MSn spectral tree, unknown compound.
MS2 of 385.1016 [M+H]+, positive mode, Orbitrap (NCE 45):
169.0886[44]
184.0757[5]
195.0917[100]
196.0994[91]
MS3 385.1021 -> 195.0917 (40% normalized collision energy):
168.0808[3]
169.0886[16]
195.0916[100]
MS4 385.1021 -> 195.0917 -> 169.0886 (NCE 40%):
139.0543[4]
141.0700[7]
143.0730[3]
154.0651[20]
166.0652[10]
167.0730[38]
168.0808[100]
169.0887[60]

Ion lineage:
C20H18FN2O3S+ -(C7H7FO3S)-> C13H11N2+ -(CN)-> C12H11N+
{"formula": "C20H17FN2O3S", "smiles": "COc1ccc(F)cc1S(=O)(=O)N1CCc2cc(-c3ccncc3)ccc21"}
